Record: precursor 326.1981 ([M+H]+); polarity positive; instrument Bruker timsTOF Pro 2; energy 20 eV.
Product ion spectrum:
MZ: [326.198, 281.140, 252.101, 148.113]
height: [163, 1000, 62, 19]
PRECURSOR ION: C18H24N5O+
FORMULA: C18H23N5O
RDBE: 10
SMILES: CCN(Cc1ccc(CN(C)C)cc1)c1ncnc2onc(C)c12
